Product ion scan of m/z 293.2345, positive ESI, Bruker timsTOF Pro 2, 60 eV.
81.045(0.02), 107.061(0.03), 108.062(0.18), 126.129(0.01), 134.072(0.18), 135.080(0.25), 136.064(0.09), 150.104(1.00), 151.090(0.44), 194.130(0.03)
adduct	[M+H]+
neutral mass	292.2263
formula	C16H28N4O
smiles	CC(C)c1cc(C(=O)NCCN2CCCCC2C)nn1C
name	1-methyl-N-[2-(2-methylpiperidin-1-yl)ethyl]-5-(propan-2-yl)-1H-pyrazole-3-carboxamide
